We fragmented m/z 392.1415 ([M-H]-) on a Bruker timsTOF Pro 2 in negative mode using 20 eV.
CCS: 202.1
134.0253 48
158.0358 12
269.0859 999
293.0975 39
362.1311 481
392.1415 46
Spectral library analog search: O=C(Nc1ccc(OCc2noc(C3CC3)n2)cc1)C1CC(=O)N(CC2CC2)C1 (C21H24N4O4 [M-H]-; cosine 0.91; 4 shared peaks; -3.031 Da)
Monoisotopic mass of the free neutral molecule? 393.1489
Candidate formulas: C22H20FN3O3 (-0.2 ppm), C16H26Cl2FN5O (-2.7 ppm), C19H24ClN3O4 (+8.2 ppm), C13H23F4N3O6 (-9.0 ppm), C12H24N7O6P (-9.6 ppm); 119 CHNOPSFCl formulas within 10 ppm
Suggest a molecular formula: C22H20FN3O3
Which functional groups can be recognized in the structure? amide; benzene ring; aryl fluoride
Give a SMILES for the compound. O=C(Nc1ccc(OCc2noc(C3CC3)n2)cc1)C1(c2ccc(F)cc2)CC1
Compound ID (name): N-{4-[(5-cyclopropyl-1,2,4-oxadiazol-3-yl)methoxy]phenyl}-1-(4-fluorophenyl)cyclopropane-1-carboxamide
